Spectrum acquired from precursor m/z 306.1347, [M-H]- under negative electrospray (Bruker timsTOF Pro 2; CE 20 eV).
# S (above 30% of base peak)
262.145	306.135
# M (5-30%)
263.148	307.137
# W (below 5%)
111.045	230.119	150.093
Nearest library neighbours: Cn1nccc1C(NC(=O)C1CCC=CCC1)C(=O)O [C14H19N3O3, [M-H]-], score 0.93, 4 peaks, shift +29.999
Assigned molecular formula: C16H21NO5
Ion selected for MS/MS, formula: C16H20NO5-
Functional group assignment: carboxylic acid; amide; methoxy; pyrrolidine; furan
Write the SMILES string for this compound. COCc1ccc(C(=O)N2C(C(=O)O)CC3CCCCC32)o1
